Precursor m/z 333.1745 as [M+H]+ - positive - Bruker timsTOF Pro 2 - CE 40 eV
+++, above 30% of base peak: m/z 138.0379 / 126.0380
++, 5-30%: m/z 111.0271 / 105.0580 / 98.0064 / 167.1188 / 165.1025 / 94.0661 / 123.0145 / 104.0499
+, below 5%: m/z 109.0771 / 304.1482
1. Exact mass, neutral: 332.1671
2. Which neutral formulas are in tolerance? C17H24N4OS (+0.4 ppm), C9H23ClF2N8O (+6.3 ppm), C12H22ClFN8 (+9.7 ppm); 36 CHNOPSFCl formulas within 10 ppm
3. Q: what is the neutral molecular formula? C17H24N4OS
4. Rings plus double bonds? 8
5. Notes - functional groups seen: secondary amine, pyrazole, thiazole
6. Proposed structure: CCn1nccc1C1OCCC1CNCc1cnc(C2CC2)s1
7. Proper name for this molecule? [(2-cyclopropyl-1,3-thiazol-5-yl)methyl]({[(2R,3S)-2-(1-ethyl-1H-pyrazol-5-yl)oxolan-3-yl]methyl})amine
